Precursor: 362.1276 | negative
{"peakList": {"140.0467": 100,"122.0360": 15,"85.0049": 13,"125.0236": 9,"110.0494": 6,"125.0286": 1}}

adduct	[M-H]-
candidate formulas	C13H19F2N5O5 (-1.5 ppm), C16H18FN5O4 (+1.6 ppm), C14H26ClF3NO2P (+1.9 ppm), C13H24F3NO5S (+5.9 ppm), C18H22ClF4N (-7.7 ppm); 85 CHNOPSFCl formulas within 10 ppm
formula	C16H18FN5O4
fragments	140.0467 C5H6N3O2-, 122.0360 C5H4N3O-
smiles	CCc1[nH]nc(C(=O)NCC(Cc2ccc(F)cc2)C(N)=O)c1[N+](=O)[O-]
instrument	Bruker timsTOF Pro 2
collision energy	60 eV
ccs	186.9
